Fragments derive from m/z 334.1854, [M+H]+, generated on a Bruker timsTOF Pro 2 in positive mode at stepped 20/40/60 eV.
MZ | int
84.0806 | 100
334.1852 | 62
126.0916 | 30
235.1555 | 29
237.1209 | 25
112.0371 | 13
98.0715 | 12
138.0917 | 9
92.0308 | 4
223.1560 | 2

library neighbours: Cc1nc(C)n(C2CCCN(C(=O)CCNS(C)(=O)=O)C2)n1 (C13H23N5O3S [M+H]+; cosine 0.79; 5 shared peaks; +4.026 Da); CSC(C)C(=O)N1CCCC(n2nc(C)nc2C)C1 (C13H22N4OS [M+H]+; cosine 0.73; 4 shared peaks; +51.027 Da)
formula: C14H22F3N5O
diagnostic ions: 84.0806 = tetrahydropyridinium (piperidine type)
rdbe: 5
smiles: Cc1nc(C)n(C2CCCN(C(=O)CCNCC(F)(F)F)C2)n1
